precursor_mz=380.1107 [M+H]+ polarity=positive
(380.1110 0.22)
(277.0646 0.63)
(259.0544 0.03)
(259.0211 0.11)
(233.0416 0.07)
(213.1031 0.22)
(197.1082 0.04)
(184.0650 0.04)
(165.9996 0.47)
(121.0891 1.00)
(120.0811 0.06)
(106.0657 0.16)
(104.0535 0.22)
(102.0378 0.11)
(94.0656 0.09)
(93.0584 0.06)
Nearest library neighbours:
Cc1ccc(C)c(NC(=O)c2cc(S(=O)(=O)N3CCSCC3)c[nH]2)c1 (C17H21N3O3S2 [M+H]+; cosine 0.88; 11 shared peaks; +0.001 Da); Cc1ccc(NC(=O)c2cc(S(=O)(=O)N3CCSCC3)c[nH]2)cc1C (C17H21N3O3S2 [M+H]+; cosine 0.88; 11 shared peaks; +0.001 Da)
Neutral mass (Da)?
379.1024
Candidate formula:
C17H21N3O3S2
What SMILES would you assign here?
N1(S(=O)(=O)c2c[nH]c(C(=O)Nc3cccc(CC)c3)c2)CCSCC1
Instrument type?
Bruker timsTOF Pro 2
Collision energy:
20/40/60 eV combined
Collision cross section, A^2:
201.3
